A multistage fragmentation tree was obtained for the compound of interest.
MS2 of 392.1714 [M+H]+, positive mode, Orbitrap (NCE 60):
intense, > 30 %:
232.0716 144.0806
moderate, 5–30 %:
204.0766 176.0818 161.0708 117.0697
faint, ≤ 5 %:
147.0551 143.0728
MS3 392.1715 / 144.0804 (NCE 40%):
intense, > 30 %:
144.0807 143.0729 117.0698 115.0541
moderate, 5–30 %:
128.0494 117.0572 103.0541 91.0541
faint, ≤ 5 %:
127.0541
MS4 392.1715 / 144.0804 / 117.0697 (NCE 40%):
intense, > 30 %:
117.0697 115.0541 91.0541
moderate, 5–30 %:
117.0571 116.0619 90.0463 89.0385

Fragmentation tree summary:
C21H22N5O3+, minus C11H12N4O3 gives C10H10N+, minus CHN gives C9H9+
Q: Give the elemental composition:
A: C21H21N5O3
Q: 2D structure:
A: C(CNC(=O)c1cc(C)nc2c1c(=O)n(C)c(=O)n2C)c1c[nH]c2ccccc12
Q: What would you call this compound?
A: N-[2-(1H-INDOL-3-YL)ETHYL]-1,3,7-TRIMETHYL-2,4-DIOXO-1H,2H,3H,4H-PYRIDO[2,3-D]PYRIMIDINE-5-CARBOXAMIDE
